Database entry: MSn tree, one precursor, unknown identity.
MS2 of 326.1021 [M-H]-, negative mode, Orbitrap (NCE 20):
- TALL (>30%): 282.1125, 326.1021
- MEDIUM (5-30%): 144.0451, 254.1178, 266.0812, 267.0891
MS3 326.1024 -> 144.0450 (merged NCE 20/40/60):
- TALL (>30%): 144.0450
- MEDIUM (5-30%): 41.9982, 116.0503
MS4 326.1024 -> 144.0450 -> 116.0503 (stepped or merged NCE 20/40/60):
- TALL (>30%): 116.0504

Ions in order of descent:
C18H16NO5- -(C9H10O4)-> C9H6NO- -(CO)-> C8H6N-
Assigned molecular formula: C18H17NO5
Class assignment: Cinnamic acids and derivatives / Cinnamic acid amides
SMILES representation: COc1ccc(C=CC(=O)Nc2ccccc2C(=O)O)cc1OC
What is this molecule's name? tranilast
